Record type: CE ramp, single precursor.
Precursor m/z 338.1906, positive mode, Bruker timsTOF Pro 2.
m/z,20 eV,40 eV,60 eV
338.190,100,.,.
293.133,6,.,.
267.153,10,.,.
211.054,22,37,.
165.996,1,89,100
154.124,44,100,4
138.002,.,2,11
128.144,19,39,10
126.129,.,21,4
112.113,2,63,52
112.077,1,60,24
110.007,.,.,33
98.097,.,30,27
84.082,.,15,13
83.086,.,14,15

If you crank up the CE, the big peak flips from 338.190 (C17H28N3O2S+) to 165.996 (C7H4NO2S+).
adduct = [M+H]+
formula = C17H27N3O2S
smiles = CCNC(=O)c1cc(NC(=O)N2CCC(C(C)C)CC2)c(C)s1
